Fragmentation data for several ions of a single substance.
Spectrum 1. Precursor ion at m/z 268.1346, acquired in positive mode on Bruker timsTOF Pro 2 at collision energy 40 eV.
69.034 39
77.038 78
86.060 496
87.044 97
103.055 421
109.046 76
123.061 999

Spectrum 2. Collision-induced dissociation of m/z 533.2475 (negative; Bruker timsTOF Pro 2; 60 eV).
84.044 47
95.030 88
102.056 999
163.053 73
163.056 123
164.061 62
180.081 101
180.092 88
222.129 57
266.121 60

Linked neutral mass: 267.1273 from 268.1346 as [M+H]+; 267.1274 from 533.2475 as [2M-H]-
{"formula": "C14H18FNO3", "fragments": "from the [2M-H]- precursor, 102.056 C4H8NO2-; 95.030 C6H4F-; 84.044 C4H6NO-", "smiles": "c1cc(C(C)CC(=O)NCCCC(=O)O)ccc1F"}
